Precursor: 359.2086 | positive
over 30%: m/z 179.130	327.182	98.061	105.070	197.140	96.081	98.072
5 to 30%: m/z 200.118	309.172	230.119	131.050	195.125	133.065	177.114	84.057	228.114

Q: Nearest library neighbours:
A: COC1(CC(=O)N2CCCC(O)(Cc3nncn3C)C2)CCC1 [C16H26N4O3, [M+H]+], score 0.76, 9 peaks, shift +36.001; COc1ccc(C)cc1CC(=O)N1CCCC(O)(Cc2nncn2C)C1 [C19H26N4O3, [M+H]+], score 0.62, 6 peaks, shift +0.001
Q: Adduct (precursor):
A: [M+H]+
Q: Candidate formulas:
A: C18H34Cl2F2 (+2.1 ppm), C19H26N4O3 (+2.3 ppm), C17H23FN8 (-4.6 ppm); 44 CHNOPSFCl formulas within 10 ppm
Q: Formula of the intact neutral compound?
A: C19H26N4O3
Q: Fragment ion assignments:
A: 327.182 C18H23N4O2+, 179.130 C9H15N4+, 98.061 C5H8NO+
Q: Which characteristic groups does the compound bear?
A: amide, alcohol, methoxy, benzene ring, piperidine
Q: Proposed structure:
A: c1nnc(CC2(O)CCCN(C(=O)Cc3cccc(COC)c3)C2)n1C
Q: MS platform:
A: Bruker timsTOF Pro 2
Q: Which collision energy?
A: 40 eV
Q: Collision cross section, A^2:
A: 176.6
